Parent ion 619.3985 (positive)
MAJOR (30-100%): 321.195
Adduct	[2M+Na]+
Formula	C19H26N2O
Precursor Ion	C38H52N4NaO2+
Rdbe	8
Instrument	Bruker timsTOF Pro 2
Collision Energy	20/40/60 eV combined
Ccs	240.1
